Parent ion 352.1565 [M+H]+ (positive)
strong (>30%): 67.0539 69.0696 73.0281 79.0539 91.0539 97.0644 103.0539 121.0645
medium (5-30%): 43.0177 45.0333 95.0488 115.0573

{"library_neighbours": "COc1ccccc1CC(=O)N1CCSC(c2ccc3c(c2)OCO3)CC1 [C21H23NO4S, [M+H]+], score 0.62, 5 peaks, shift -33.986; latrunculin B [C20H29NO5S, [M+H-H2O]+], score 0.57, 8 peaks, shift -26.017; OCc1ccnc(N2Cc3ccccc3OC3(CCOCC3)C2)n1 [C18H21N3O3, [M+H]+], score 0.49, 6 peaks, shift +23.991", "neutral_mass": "351.1504", "candidate_formulas": "C10H21N7O7 (-2.9 ppm), C18H25NO4S (-3.4 ppm), C14H27ClN3O3P (+3.9 ppm); 27 CHNOPSFCl formulas within 5 ppm", "formula": "C18H25NO4S", "diagnostic_ions": "91.0539 = benzyl/tropylium", "rdbe": "7", "name": "rac-(2R,3R)-N-{[4-(methylsulfanyl)oxan-4-yl]methyl}-3-phenyl-1,4-dioxane-2-carboxamide", "smiles": "CSC1(CNC(=O)C2OCCOC2c2ccccc2)CCOCC1", "instrument": "Orbitrap ID-X", "collision_energy": "NCE 60%"}
